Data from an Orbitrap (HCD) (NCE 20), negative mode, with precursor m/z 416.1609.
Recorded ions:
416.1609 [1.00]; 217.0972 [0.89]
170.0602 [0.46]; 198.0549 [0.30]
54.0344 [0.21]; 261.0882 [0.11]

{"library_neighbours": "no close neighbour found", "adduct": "[M-H]-", "formula": "C24H23N3O4", "fragments": "217.0972 C12H13N2O2-, 198.0549 C12H8NO2-, 170.0602 C11H8NO-", "smiles": "c1cc(-c2ccoc2)ccc1CNC(=O)c1cc(-c2cc(OC)ccc2OC)nn1C"}
